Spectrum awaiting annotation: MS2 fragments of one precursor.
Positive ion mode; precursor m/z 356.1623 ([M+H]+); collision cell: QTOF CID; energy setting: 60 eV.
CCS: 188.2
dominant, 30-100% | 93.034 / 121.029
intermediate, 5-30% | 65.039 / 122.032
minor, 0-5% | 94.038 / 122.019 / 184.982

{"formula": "C16H25N3O4S", "smiles": "CC(C)Oc1ccc(C(=O)N2CCN(S(=O)(=O)N(C)C)CC2)cc1"}
